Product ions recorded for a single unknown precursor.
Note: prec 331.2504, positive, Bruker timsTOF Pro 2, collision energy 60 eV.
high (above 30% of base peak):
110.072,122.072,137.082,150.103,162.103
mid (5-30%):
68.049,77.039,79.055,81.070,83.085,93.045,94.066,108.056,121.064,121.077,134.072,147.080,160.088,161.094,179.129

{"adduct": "[M+H]+", "neutral_mass": "330.2420", "precursor_ion": "C19H31N4O+", "formula": "C19H30N4O", "smiles": "CC1(C)CCC(CC(=O)NCc2nnc(C3CC3)n2C2CC2)CC1"}
